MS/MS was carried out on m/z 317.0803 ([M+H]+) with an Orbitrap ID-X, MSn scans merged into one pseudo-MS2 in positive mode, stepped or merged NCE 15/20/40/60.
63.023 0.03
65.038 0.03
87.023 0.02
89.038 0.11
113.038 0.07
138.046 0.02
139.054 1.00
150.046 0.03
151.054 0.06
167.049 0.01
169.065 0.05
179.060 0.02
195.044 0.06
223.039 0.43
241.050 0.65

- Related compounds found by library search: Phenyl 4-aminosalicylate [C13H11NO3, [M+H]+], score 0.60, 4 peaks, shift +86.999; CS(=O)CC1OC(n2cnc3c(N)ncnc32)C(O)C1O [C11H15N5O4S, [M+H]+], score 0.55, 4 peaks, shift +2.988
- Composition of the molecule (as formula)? C20H12O4
- Which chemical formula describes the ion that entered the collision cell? C20H13O4+
- Top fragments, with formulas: 241.050 C14H9O4+; 223.039 C14H7O3+; 195.044 C13H7O2+; 169.065 C12H9O+; 151.054 C12H7+; 150.046 C12H6+; 63.023 C5H3+
- Which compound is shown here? Phenyl 3-oxo-3H-benzo[f]chromene-2-carboxylate
- Structural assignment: c12ccc3ccccc3c1cc(C(=O)Oc1ccccc1)c(=O)o2
